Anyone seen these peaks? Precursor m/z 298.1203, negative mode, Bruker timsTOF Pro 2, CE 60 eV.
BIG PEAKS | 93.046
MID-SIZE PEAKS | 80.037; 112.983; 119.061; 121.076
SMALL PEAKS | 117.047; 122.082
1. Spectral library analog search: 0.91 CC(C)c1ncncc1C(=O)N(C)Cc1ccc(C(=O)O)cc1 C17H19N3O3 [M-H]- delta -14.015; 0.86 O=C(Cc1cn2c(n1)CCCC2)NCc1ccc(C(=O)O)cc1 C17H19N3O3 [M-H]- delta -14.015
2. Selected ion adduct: [M-H]-
3. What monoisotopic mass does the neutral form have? 299.1270
4. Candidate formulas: C8H19ClFN7O2 (+1.0 ppm), C16H17N3O3 (+2.0 ppm), C14H19F2N3S (+2.7 ppm), C14H22NO4P (-3.6 ppm), C12H21F3NO2P (+4.6 ppm); 31 CHNOPSFCl formulas within 10 ppm
5. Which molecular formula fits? C16H17N3O3
6. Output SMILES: O=C(O)c1cccc(CNC(=O)c2cnc3n2CCCC3)c1
